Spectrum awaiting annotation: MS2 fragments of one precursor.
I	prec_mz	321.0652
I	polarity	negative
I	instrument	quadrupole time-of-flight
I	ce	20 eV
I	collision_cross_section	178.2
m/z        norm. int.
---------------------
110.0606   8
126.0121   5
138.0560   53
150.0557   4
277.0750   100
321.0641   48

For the [M-H]- case the neutral comes to 321.0652 + 1.0073 = 322.0725 Da.
Elemental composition C15H15ClN2O4 (+1.4 ppm, RDBE 9), picked from 86 formulas within 10 ppm.
Identify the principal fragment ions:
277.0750 C14H14ClN2O2-, loss of carbon dioxide (CO2)
150.0557 C8H8NO2-, loss of C7H6ClNO2
138.0560 C7H8NO2-, loss of C8H6ClNO2
126.0121 C6H5ClN-, loss of C9H9NO4
110.0606 C6H8NO-, loss of C9H6ClNO3
Fragment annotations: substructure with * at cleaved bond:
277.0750 *C1(C(=O)NC2CCN(c3ccccc3Cl)C2=O)CC1
126.0121 *N(*)c1ccccc1Cl
The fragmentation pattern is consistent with O=C1C(NC(=O)C2(C(=O)O)CC2)CCN1c1ccccc1Cl, formula C15H15ClN2O4.
